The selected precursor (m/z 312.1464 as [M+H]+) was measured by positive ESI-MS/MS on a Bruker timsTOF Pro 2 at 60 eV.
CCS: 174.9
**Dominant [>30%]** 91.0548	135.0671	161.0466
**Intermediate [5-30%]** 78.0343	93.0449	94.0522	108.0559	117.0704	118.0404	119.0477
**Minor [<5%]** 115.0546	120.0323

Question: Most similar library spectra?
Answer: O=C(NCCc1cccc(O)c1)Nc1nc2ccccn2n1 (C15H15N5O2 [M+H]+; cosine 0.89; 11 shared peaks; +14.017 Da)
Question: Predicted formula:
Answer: C16H17N5O2
Question: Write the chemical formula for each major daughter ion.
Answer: 161.0466 C7H5N4O+, 135.0671 C6H7N4+, 91.0548 C7H7+
Question: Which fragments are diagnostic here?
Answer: 91.0548 = benzyl/tropylium
Question: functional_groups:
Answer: alcohol, urea, benzene ring, pyridine
Question: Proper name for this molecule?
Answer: 1-[(2S)-1-hydroxy-3-phenylpropan-2-yl]-3-{[1,2,4]triazolo[1,5-a]pyridin-2-yl}urea
Question: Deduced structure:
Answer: c1cccc(CC(CO)NC(=O)Nc2nc3ccccn3n2)c1
